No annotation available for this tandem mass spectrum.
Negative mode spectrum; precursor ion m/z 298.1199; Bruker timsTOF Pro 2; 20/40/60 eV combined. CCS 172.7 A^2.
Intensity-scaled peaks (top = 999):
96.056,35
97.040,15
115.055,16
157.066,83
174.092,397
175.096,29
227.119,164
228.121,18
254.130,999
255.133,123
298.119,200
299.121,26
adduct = [M-H]-
neutral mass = 299.1270
precursor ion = C16H16N3O3-
fragments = 254.130 C15H16N3O-; 174.092 C11H12NO-; 157.066 C11H9O-; 96.056 C4H6N3-
neutral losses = CO2 (carbon dioxide) to 254.130
formula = C16H17N3O3
rdbe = 10
groups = carboxylic acid; amide; benzene ring; pyrazole
smiles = O=C(O)Cn1cc(NC(=O)CC2CCc3ccccc32)cn1
name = 2-{4-[2-(2,3-dihydro-1H-inden-1-yl)acetamido]-1H-pyrazol-1-yl}acetic acid
